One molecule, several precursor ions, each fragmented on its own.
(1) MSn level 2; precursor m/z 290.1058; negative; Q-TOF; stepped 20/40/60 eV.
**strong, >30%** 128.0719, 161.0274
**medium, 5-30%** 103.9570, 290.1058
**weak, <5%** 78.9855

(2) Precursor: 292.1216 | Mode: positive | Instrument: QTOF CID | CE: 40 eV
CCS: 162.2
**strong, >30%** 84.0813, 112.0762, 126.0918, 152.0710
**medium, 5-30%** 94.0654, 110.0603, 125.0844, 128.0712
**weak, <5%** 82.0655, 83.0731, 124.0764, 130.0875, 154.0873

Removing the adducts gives 291.1131 from 290.1058 as [M-H]-, 291.1143 from 292.1216 as [M+H]+.
1. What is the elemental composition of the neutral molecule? C12H21NO5S
2. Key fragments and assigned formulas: from the [M-H]- precursor, 161.0274 C6H9O3S-; 128.0719 C6H10NO2-; 103.9570 C2O3S-
3. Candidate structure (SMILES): CC(C)CS(=O)(=O)CC(=O)N1CCCC(C(=O)O)C1
